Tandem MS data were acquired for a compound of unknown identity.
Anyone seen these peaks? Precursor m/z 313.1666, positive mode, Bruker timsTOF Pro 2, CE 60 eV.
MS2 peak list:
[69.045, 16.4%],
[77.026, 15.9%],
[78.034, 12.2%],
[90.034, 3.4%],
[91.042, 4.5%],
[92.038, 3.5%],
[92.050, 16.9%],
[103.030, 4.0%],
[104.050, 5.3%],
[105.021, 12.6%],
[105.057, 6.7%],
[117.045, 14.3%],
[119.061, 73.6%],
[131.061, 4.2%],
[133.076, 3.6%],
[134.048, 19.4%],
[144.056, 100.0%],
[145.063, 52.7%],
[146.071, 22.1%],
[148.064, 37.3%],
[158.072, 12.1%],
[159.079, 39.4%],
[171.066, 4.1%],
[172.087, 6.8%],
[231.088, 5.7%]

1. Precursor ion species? [M+H]+
2. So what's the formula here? C17H20N4O2
3. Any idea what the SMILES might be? CC1(C2CC2)COCCN1C(=O)c1cc(-n2ccnc2)ccn1
